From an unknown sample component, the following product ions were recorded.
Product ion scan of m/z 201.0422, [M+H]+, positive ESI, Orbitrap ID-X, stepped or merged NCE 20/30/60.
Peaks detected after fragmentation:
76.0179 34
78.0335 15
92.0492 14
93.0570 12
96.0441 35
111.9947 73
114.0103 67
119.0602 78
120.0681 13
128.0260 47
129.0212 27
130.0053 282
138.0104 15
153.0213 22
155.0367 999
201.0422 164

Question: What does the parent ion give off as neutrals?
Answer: CH2O2 (formic acid (or H2O + CO)) to 155.0367
Question: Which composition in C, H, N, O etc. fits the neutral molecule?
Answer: C8H9ClN2O2
Question: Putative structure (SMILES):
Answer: OC(=O)CN(C)c1ccc(Cl)cn1
